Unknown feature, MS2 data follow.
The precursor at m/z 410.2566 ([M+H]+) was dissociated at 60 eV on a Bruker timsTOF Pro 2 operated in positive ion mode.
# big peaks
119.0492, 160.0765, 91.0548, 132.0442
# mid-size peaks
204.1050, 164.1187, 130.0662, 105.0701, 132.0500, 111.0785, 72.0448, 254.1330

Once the [M+H]+ adduct is accounted for, M = 410.2566 - 1.0073 = 409.2493 Da.
Within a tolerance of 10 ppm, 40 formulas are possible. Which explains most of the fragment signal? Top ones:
C23H31N5O2 +3.8 ppm, 95%
C20H35N5O2S -4.5 ppm, 98%
C18H29F2N9 -5.1 ppm, 98%
C21H30F3N5 +9.8 ppm, 96%
Both C23H31N5O2 and C18H29F2N9 account for the product ions equally. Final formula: C23H31N5O2 (+3.8 ppm, RDBE 11).
Given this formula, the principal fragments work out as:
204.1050 C12H14NO2+, loss of C11H18N4
164.1187 C9H14N3+, loss of C14H18N2O2
160.0765 C10H10NO+, loss of C13H22N4O
132.0442 C8H6NO+, loss of C15H26N4O
130.0662 C9H8N+, loss of C14H24N4O2
119.0492 C8H7O+, loss of C15H25N5O
91.0548 C7H7+, loss of C16H25N5O2; benzyl/tropylium
72.0448 C3H6NO+, loss of C20H26N4O
Proposed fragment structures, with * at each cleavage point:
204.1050 *C(=O)c1ccccc1CN1CCOCC1
119.0492 *Cc1ccccc1C(*)=O
91.0548 *Cc1ccccc1*
Final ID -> CC1c2nnc(C3CCCC3)n2CCN1C(=O)c1ccccc1CN1CCOCC1 | C23H31N5O2
